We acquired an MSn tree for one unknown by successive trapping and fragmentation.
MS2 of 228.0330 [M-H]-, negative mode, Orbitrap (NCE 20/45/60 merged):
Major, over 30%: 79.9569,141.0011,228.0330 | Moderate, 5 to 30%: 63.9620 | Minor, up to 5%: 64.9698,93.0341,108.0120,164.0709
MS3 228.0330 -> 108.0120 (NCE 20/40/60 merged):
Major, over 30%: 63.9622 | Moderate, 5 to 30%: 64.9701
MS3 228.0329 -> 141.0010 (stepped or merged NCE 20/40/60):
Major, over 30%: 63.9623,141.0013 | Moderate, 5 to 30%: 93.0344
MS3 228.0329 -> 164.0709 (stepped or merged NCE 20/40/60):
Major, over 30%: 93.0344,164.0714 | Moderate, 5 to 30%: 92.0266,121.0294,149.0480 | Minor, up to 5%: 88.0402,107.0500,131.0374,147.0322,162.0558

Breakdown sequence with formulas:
C9H10NO4S- -(C7H4O2)-> C2H6NO2S-
C9H10NO4S- -(C3H5NO2)-> C6H5O2S-
Q: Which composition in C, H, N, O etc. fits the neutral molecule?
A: C9H11NO4S
Q: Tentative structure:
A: CN(C)S(=O)(=O)c1ccccc1C(=O)O
